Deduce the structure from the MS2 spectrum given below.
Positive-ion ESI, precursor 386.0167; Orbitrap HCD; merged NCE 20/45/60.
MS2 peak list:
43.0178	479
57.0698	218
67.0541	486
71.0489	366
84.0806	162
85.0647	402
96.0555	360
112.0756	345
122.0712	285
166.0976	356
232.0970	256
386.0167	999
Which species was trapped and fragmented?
[M+H]+
Anyone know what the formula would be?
C14H16BrN3O3S
What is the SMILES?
O=S(=O)(Nc1cnn(CC2CCCO2)c1)c1cccc(Br)c1
